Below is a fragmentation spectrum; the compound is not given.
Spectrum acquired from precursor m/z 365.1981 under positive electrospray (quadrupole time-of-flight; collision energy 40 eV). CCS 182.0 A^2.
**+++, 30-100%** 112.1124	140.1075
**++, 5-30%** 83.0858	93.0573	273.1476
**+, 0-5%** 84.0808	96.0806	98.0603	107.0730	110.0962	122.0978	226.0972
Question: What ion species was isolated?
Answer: [M+H]+
Question: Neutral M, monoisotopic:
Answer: 364.1899
Question: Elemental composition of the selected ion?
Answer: C21H25N4O2+
Question: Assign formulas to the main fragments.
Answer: 273.1476 C15H19N3O2+, 112.1124 C7H14N+, 110.0962 C7H12N+, 93.0573 C6H7N+, 83.0858 C6H11+
Question: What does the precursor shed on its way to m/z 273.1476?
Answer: C6H6N
Question: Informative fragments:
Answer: 84.0808 = tetrahydropyridinium (piperidine type)
Question: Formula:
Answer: C21H24N4O2
Question: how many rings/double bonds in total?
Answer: 12
Question: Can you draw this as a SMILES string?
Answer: CC1CC(c2nc(-c3cccc(OCc4cccnc4)c3)no2)CCN1C
